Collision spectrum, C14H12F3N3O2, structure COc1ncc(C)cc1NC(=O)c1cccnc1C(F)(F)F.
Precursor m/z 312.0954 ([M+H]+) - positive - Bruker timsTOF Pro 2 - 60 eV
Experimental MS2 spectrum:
mass: 76.0188 92.0498 96.0247 146.0217 174.0165
Abund: 6 2 52 100 9
ion: - [C6H6N+] - [C6H3F3N+] [C7H3F3NO+]
